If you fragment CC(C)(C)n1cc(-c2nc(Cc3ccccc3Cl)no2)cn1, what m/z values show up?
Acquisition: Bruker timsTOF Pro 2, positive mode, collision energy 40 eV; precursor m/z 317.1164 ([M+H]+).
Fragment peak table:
89.039 3 C7H5+
95.025 100
125.016 95 C7H6Cl+
132.069 26 C8H8N2+
167.038 15 C8H8ClN2+
Collision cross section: 176.3
